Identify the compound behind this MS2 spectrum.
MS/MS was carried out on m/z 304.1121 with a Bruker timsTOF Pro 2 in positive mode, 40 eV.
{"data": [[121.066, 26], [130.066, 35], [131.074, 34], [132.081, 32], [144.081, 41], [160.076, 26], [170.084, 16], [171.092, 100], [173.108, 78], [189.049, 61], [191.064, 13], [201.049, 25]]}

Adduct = [M+H]+
Neutral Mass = 303.1041
Precursor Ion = C15H18N3O2S+
Fragments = 201.049 C11H9N2S+; 191.064 C10H11N2S+; 189.049 C10H9N2S+; 173.108 C11H13N2+; 171.092 C11H11N2+; 170.084 C11H10N2+
Formula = C15H17N3O2S
Rdbe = 9
Groups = nitrile, benzene ring, imidazole
Name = 4-{[1-(2,3-dimethylphenyl)-1H-imidazol-2-yl]sulfonyl}butanenitrile
Smiles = n1(-c2cccc(C)c2C)ccnc1S(=O)(=O)CCCC#N
